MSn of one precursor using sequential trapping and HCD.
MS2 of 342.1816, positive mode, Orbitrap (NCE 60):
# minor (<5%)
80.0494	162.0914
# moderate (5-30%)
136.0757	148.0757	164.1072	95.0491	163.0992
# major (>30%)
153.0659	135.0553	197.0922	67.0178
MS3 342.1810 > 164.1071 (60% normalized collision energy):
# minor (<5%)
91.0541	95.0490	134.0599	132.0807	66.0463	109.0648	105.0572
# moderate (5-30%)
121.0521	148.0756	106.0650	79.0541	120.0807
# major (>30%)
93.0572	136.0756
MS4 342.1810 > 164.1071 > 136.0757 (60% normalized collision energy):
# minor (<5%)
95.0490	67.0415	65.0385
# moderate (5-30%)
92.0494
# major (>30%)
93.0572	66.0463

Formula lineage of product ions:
C19H24N3O3+ -(C9H10N2O2)-> C10H14NO+ -(C2H4)-> C8H10NO+
adduct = [M+H]+
formula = C19H23N3O3
smiles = COc1ccc2c(c1)CCCN2C(=O)c1n[nH]c2c1CC(C)OC2C
